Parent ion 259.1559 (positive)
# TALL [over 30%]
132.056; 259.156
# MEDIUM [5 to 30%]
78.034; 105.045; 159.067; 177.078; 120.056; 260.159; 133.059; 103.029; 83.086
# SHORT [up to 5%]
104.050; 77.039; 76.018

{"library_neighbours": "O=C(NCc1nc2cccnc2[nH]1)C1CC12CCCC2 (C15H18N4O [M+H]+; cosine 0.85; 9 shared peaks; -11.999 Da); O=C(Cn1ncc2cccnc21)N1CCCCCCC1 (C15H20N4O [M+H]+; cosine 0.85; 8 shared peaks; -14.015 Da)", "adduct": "[M+H]+", "neutral_mass": "258.1481", "candidate_formulas": "C14H18N4O (+2.2 ppm), C11H19FN4O2 (-2.2 ppm), C14H26S2 (+4.0 ppm); 10 CHNOPSFCl formulas within 10 ppm", "formula": "C14H18N4O", "smiles": "n1cccc2cnn(CC(=O)NCC3CC(C)C3)c12", "instrument": "Bruker timsTOF Pro 2", "collision_energy": "stepped 20/40/60 eV", "ccs": "164.0"}
